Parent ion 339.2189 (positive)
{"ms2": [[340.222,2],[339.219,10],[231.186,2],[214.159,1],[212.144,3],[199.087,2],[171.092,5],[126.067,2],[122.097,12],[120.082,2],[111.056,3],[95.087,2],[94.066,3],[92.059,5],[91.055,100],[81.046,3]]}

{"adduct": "[M+H]+", "neutral_mass": "338.2107", "formula": "C20H26N4O", "diagnostic_ions": "91.055 = benzyl/tropylium", "smiles": "O=C(Cn1cccn1)NCC1CN(Cc2ccccc2)CC12CCC2", "instrument": "Bruker timsTOF Pro 2", "collision_energy": "40 eV", "ccs": "181.9"}
